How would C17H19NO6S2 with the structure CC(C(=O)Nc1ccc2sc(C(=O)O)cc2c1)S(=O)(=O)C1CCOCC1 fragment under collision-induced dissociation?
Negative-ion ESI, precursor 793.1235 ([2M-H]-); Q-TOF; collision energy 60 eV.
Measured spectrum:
+++ > 30 % | 174.002	352.069
++ 5–30 % | 93.002	149.027	202.033
+ ≤ 5 % | 177.060	217.993
CCS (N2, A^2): 277.9
